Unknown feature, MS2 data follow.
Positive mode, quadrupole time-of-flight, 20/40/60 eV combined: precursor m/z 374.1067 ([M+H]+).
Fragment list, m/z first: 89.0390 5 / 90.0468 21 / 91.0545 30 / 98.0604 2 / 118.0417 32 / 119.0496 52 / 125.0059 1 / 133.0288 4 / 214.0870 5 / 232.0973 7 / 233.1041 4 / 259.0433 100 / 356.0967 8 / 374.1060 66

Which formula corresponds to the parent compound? C19H19NO5S. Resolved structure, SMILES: O=C(O)C1CCN(C(=O)c2cccc(CS(=O)(=O)c3ccccc3)c2)C1.
